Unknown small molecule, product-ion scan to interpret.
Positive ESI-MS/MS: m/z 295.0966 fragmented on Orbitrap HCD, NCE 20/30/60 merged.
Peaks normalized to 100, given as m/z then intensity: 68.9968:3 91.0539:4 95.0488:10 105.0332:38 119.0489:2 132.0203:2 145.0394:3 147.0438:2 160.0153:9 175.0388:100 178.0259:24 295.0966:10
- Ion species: [M+H]+
- Neutral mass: 294.0892
- What's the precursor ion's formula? C18H15O4+
- Determine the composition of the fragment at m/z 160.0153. C9H4O3+
- Molecular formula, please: C18H14O4
- Biosynthetic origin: Shikimates and Phenylpropanoids / Flavonoids / Chalcones
- Propose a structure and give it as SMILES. COc1c(C(=O)CC(=O)c2ccccc2)ccc2occc12
- Putative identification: Pongamol
